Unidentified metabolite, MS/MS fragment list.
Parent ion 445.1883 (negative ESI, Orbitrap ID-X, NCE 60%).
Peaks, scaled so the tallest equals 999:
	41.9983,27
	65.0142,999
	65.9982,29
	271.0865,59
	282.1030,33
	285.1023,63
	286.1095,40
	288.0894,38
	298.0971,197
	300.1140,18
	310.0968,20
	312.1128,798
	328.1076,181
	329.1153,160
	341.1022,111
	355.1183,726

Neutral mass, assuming [M+HCOO]-: 445.1883 - 44.9982 = 400.1901 Da.
The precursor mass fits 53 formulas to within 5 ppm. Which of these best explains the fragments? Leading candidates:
C24H24N4O2 +0.4 ppm, 92%
C16H28N6O4S +2.1 ppm, 90%
C19H24F4N4O +3.7 ppm, 91%
Best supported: C24H24N4O2, mass error +0.4 ppm, RDBE 15.
MS2 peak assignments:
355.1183 C21H15N4O2-, loss of C4H10O2
328.1076 C20H14N3O2-, loss of C5H11NO2
312.1128 C20H14N3O-, loss of C5H11NO3
285.1023 C19H13N2O-, loss of C6H12N2O3
65.0142 C3HN2-, loss of C22H24N2O4
Which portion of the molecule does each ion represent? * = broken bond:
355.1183 *C1(c2cc(CO)cc(-c3ccccc3)c2)C(C#N)=C(N)Oc2n[nH]c(C)c21
328.1076 *C1=C(N)Oc2n[nH]c(C)c2C1(*)c1cc(CO)cc(-c2ccccc2)c1
65.0142 *C(N)=C(*)C#N
Identified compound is SHIN1; C24H24N4O2; Cc1[nH]nc2c1C(c1cc(CO)cc(-c3ccccc3)c1)(C(C)C)C(C#N)=C(N)O2
